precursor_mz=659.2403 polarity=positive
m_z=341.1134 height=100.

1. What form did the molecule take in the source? [2M+Na]+
2. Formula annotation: C16H19ClN4O
3. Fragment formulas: 341.1134 C16H19ClN4NaO+
4. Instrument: Bruker timsTOF Pro 2
5. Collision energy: 20/40/60 eV combined
6. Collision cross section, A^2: 274.4
